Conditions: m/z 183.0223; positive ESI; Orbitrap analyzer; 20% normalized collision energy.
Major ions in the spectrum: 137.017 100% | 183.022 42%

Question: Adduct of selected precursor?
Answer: [M+H]+
Question: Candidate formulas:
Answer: C7H6N2O2S (+0.1 ppm), C6H8ClFO3 (+2.3 ppm), C7H3F5 (-2.6 ppm), C5H8FO4P (+3.3 ppm)
Question: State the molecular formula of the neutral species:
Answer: C7H6N2O2S
Question: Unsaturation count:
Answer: 6
Question: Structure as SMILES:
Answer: O=C([O-])Cc1c[n+]2ccsc2[nH]1
